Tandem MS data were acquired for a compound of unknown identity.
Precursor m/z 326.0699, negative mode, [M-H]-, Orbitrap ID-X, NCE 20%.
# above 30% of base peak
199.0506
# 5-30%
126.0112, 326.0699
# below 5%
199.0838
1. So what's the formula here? C17H14ClN3O2
2. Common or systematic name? N-(3-chlorophenyl)-3-(4-oxo-3,4-dihydroquinazolin-2-yl)propanamide
3. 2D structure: O=C(CCc1nc(=O)c2ccccc2[nH]1)Nc1cccc(Cl)c1
